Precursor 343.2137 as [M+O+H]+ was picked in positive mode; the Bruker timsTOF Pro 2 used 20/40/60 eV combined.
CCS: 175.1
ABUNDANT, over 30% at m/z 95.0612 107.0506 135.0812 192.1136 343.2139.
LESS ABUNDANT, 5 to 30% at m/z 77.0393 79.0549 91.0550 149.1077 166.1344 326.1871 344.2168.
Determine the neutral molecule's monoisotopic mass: 326.2107
Formulas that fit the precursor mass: C19H26N4O (+2.6 ppm), C14H32FN2O3P (-6.0 ppm), C13H31ClN4O3 (+9.3 ppm); 20 CHNOPSFCl formulas within 10 ppm
Q: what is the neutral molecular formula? C19H26N4O
Determine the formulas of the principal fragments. 192.1136 C10H14N3O+; 166.1344 C9H16N3+; 95.0612 C5H7N2+; 91.0550 C7H7+; 77.0393 C6H5+
Assigned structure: Cc1ccc(C)c(N2CCN(C(=O)Cc3c(C)n[nH]c3C)CC2)c1
